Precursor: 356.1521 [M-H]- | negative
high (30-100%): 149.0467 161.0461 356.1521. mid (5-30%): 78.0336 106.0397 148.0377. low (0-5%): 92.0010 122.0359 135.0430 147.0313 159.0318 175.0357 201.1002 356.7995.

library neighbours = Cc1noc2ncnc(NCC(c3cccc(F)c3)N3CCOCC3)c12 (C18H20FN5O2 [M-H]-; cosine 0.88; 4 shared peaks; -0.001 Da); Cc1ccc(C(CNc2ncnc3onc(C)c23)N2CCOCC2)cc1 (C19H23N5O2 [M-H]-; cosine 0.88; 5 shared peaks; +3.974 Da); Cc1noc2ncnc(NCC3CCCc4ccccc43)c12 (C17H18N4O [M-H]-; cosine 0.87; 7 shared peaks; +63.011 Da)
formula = C18H20FN5O2
groups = tertiary amine; benzene ring; morpholine; pyrimidine; aryl fluoride
smiles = Cc1noc2ncnc(NCC(c3ccc(F)cc3)N3CCOCC3)c12
instrument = Bruker timsTOF Pro 2
collision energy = 20/40/60 eV combined
ccs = 191.8
